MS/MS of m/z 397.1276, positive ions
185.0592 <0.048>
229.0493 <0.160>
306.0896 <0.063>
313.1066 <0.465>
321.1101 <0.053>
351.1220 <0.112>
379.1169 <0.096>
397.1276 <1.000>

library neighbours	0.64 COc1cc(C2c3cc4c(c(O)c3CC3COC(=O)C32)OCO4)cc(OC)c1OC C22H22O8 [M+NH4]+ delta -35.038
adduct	[M+H-H2O]+
neutral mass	414.1315
formula	C22H22O8
neutral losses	CH2O2 (formic acid (or H2O + CO)) to 351.1220
class	Lignan lactones / Podophyllotoxins
np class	Shikimates and Phenylpropanoids; Lignans
smiles	COc1cc(C2c3cc4c(cc3C(O)C3COC(=O)C23)OCO4)cc(OC)c1OC
name	(-)-epipodophyllotoxin
reported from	Sinopodophyllum hexandrum, Podophyllum peltatum, Dysosma pleiantha, Linum flavum and 35 more
instrument	Orbitrap ID-X
collision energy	NCE 20%
